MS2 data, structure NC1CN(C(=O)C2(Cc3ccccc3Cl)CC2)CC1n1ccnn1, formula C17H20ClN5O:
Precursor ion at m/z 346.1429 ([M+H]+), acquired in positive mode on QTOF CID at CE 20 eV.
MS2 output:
- MAJOR (over 30%): 346.1435 [C17H21ClN5O+] 193.0422 [C11H10ClO+]
- MODERATE (5 to 30%): 165.0473 [C10H10Cl+] 137.0827 [C6H9N4+] 130.0772 [C10H10+]
- MINOR (up to 5%): 318.1375 277.1112 [C15H18ClN2O+] 210.0691 [C11H13ClNO+] 151.0314 [C9H8Cl+] 129.0705 [C10H9+] 125.0156 [C7H6Cl+] 109.0770 [C6H9N2+] 83.0603 [C4H7N2+] 68.0497 [C4H6N+]
Collision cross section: 174.2
